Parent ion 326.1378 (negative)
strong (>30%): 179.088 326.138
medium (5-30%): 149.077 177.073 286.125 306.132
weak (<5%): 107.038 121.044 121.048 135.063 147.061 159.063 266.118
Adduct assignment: [M-H]-. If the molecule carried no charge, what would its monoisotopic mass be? 327.1446. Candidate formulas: C17H20F3NO2 (+1.4 ppm), C14H22ClN5O2 (-3.4 ppm), C9H19F2N7O4 (-4.8 ppm), C17H26ClNOS (+8.3 ppm), C8H22FN9S2 (+8.3 ppm); 43 CHNOPSFCl formulas within 10 ppm. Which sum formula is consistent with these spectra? C17H20F3NO2. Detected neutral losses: FH (hydrogen fluoride) to 306.132. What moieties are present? amide; benzene ring; aryl fluoride. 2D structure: Fc1cccc(C2(CNC(=O)C3CC3C(F)F)CCOCC2)c1. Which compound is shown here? (1S,2S)-2-(difluoromethyl)-N-{[4-(3-fluorophenyl)oxan-4-yl]methyl}cyclopropane-1-carboxamide. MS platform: Bruker timsTOF Pro 2. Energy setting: 20/40/60 eV combined. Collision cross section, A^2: 175.8.
